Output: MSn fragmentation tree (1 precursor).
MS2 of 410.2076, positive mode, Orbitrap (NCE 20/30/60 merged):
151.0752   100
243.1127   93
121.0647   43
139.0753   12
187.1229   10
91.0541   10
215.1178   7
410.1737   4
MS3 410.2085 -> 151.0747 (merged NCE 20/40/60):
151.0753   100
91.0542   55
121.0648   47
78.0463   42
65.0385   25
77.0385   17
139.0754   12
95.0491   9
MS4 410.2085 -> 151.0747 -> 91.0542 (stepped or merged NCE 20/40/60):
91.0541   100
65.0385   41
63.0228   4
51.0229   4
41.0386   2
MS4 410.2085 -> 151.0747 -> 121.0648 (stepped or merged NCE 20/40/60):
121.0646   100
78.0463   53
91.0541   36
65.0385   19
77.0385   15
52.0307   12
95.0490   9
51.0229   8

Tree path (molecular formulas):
C23H28N3O4+ -(C14H17N3O2)-> C9H11O2+ -(C2H4O2)-> C7H7+
C23H28N3O4+ -(C14H17N3O2)-> C9H11O2+ -(CH2O)-> C8H9O+
1. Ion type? [M+H]+
2. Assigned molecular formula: C23H27N3O4
3. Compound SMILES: COc1ccc(CNC(=O)c2ccc3c(c2)N(C)C(=O)C2CCCCN32)c(OC)c1
4. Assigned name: N-[(2,4-DIMETHOXYPHENYL)METHYL]-5-METHYL-6-OXO-5H,6H,6AH,7H,8H,9H,10H-PYRIDO[1,2-A]QUINOXALINE-3-CARBOXAMIDE
